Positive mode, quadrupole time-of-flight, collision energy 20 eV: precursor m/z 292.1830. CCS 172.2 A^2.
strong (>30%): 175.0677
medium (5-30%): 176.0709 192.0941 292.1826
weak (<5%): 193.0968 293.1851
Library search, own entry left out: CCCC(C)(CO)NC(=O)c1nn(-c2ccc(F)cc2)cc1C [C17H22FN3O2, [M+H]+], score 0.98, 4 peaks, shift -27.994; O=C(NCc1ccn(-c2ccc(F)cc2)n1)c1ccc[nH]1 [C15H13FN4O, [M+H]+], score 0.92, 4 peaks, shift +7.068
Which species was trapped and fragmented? [M+H]+
Molecule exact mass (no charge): 291.1747
Composition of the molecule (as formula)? C16H22FN3O
Translate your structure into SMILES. CCC(CC)(CO)NCc1ccn(-c2cccc(F)c2)n1
